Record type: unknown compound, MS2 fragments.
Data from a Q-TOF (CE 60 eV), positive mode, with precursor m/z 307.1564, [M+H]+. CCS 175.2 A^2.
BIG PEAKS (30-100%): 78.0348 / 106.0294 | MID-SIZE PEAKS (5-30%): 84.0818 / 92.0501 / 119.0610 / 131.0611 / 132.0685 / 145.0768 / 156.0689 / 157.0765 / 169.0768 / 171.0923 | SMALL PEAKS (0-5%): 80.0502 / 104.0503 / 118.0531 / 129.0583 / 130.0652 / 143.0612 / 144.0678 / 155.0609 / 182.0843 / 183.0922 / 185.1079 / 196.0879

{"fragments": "119.0610 C7H7N2+; 106.0294 C6H4NO+; 78.0348 C5H4N+", "formula": "C18H18N4O", "rdbe": "12", "smiles": "O=C(c1ccncc1)N1CCCCC1c1nc2ccccc2[nH]1"}
